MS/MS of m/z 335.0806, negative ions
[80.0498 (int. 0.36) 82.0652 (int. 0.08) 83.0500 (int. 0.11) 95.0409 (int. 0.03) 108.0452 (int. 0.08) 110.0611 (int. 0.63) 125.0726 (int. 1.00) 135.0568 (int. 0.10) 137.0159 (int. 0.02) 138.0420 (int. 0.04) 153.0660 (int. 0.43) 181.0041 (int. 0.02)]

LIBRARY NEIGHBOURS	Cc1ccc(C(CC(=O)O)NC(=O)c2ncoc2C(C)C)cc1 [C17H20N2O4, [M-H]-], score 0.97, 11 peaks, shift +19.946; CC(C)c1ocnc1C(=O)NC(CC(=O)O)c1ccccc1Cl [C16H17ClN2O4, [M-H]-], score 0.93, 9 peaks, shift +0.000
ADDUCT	[M-H]-
NEUTRAL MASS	336.0877
CANDIDATE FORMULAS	C16H17ClN2O4 (+0.6 ppm), C14H22ClO5P (-4.3 ppm), C9H19F2N2O7P (-5.7 ppm); 96 CHNOPSFCl formulas within 10 ppm
FORMULA	C16H17ClN2O4
FRAGMENTS	153.0660 C7H9N2O2-, 125.0726 C6H9N2O-, 110.0611 C6H8NO-
SMILES	CC(C)c1ocnc1C(=O)NC(CC(=O)O)c1ccc(Cl)cc1
NAME	3-(4-chlorophenyl)-3-{[5-(propan-2-yl)-1,3-oxazol-4-yl]formamido}propanoic acid
INSTRUMENT	Bruker timsTOF Pro 2
COLLISION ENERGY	40 eV
CCS	182.3
